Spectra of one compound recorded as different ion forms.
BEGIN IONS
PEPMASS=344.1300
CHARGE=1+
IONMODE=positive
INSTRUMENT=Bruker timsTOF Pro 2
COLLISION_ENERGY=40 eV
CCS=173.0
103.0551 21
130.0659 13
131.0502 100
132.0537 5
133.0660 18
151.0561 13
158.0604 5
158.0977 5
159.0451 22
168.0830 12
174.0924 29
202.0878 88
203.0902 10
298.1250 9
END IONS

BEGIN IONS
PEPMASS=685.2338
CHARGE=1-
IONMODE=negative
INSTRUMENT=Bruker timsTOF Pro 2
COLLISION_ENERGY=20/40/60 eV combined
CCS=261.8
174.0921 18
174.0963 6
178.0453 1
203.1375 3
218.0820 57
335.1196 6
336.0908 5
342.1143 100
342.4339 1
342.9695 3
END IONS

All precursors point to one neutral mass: 343.1227 from 344.1300 as [M+H]+, 343.1205 from 685.2338 as [2M-H]-.
Question: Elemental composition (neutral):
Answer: C19H18FNO4
Question: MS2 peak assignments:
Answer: from the [M+H]+ precursor, 298.1250 C18H17FNO2+; 168.0830 C9H11FNO+; 158.0604 C10H8NO+; 151.0561 C9H8FO+
Question: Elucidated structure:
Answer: O=C(O)c1ccccc1CCC(=O)N1CCOc2cccc(F)c2C1
